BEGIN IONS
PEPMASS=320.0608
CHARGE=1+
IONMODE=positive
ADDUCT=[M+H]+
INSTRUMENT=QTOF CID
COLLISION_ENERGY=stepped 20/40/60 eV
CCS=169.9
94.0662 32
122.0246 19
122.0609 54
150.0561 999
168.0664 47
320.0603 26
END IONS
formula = C15H11ClFN3O2
smiles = o1cc(-c2nc(-c3ccc(F)cc3Cl)no2)nc1C1CCC1
